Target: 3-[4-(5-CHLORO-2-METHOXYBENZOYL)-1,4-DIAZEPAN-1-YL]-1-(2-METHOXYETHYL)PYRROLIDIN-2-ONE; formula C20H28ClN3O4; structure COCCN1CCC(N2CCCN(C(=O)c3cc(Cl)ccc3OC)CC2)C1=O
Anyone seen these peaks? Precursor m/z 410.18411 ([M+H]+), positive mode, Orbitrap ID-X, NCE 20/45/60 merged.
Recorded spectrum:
strong (>30%): 169.00484 410.18342
medium (5-30%): 88.07533 226.06265 238.06282 295.12059
weak (<5%): 58.06494 139.00569
